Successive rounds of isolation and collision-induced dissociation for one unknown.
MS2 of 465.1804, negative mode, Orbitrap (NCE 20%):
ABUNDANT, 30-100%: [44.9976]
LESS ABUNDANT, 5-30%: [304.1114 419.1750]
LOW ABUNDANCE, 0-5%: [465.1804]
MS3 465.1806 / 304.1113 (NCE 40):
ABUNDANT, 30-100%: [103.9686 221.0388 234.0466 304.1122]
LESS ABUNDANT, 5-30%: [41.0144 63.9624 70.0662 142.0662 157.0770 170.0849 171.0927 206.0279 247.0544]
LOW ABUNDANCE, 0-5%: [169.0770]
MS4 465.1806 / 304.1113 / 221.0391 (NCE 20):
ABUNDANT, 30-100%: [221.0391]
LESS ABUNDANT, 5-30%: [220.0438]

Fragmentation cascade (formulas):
C21H29N4O6S-, minus C6H11NO4 gives C15H18N3O2S-, minus C5H9N gives C10H9N2O2S-
- Precursor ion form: [M+HCOO]-
- Give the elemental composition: C20H28N4O4S
- Structure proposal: COCCCNC(=O)NC1CCN(C2=NS(=O)(=O)C(c3ccccc3)=C2C)CC1
- Structure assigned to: 1-(3-METHOXYPROPYL)-3-[1-(4-METHYL-1,1-DIOXIDO-5-PHENYL-3-ISOTHIAZOLYL)-4-PIPERIDINYL]UREA
